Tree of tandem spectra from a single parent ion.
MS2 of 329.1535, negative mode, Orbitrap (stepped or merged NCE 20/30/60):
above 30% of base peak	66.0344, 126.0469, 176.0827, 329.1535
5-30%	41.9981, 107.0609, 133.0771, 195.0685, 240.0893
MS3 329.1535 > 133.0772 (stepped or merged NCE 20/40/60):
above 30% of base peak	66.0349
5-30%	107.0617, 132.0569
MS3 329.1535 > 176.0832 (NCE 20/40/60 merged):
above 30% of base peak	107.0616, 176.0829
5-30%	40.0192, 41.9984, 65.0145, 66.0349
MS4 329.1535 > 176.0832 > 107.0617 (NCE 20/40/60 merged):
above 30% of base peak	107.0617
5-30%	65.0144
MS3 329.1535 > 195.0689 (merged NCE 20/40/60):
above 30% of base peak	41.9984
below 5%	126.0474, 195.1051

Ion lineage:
C16H18FN6O- -(C8H9FN4O)-> C8H9N2-
C16H18FN6O- -(C7H8FN3)-> C9H10N3O- -(C3H3NO)-> C6H7N2-
C16H18FN6O- -(C8H10N2)-> C8H8FN4O-
ADDUCT: [M-H]-
FORMULA: C16H19FN6O
SMILES: Cc1ncnc(N2CCN(C(=O)c3cc(C4CC4)[nH]n3)CC2)c1F
